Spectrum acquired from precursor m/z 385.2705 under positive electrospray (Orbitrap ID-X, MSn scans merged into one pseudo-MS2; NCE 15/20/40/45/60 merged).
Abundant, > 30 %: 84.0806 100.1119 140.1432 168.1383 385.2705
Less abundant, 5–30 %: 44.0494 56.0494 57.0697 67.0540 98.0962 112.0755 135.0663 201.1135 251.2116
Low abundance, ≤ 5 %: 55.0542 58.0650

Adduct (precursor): [M+H]+
Write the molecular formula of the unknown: C21H32N6O
Identify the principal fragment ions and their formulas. 168.1383 C10H18NO+; 140.1432 C9H18N+; 84.0806 C5H10N+
Resolved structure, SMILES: CC(C)CN1CCCC(C(=O)NCC(Nc2ncnn3cccc23)C2CC2)C1
